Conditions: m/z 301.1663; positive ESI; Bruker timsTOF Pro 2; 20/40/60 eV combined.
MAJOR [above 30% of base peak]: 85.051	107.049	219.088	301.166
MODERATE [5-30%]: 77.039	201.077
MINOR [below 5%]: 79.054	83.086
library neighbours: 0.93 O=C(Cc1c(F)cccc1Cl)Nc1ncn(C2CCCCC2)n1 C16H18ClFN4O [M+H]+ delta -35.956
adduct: [M+H]+
neutral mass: 300.1586
candidate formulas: C16H20N4O2 (+1.3 ppm), C11H20F4N4O (+5.7 ppm), C10H22F2N4O4 (-6.3 ppm), C9H25N4O5P (+9.2 ppm); 26 CHNOPSFCl formulas within 10 ppm
formula: C16H20N4O2
fragments: 219.088 C10H11N4O2+; 201.077 C10H9N4O+; 107.049 C7H7O+; 85.051 C2H5N4+; 77.039 C6H5+
rdbe: 9
smiles: O=C(Cc1cccc(O)c1)Nc1ncn(C2CCCCC2)n1
